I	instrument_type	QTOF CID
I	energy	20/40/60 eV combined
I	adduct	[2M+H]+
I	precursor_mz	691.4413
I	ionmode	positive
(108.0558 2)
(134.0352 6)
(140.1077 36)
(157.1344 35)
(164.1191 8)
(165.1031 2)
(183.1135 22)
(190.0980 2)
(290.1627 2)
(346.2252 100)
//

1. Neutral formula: C18H27N5O2
2. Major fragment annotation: 346.2252 C18H28N5O2+, 157.1344 C8H17N2O+, 140.1077 C8H14NO+
3. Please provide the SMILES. CC(C)(C)n1cc(C#N)cc1NC(=O)NCCN1CCCCCC1=O
4. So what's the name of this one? 3-(1-tert-butyl-4-cyano-1H-pyrrol-2-yl)-1-[2-(2-oxoazepan-1-yl)ethyl]urea
